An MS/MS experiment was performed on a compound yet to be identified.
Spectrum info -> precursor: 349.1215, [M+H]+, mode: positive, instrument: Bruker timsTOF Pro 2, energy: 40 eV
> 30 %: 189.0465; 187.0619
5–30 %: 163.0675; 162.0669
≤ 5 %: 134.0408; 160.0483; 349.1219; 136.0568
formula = C18H13FN6O
smiles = O=C(Nc1ccc(-c2nnc[nH]2)cc1)c1ccn(-c2ccccc2F)n1
